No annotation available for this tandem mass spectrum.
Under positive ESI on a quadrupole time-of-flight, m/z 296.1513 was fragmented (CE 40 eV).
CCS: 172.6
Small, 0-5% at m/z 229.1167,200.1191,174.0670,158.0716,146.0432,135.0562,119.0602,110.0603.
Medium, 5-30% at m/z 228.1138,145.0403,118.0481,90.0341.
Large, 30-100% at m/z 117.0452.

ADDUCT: [M+H]+
FORMULA: C16H17N5O
SMILES: Cc1nc(C(=O)N2CCCC2Cn2cccn2)ccc1C#N
NAME: 2-methyl-6-{2-[(1H-pyrazol-1-yl)methyl]pyrrolidine-1-carbonyl}pyridine-3-carbonitrile
